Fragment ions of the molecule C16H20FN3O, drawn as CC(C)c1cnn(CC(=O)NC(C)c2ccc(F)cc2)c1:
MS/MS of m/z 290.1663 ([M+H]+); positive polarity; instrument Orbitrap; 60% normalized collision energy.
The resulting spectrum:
strong (>30%): 103.0538 [C8H7+] 123.0600 [C8H8F+]
medium (5-30%): 123.0912 [C7H11N2+] 95.0487
weak (<5%): 81.0443 [C4H5N2+] 77.0382 [C6H5+]
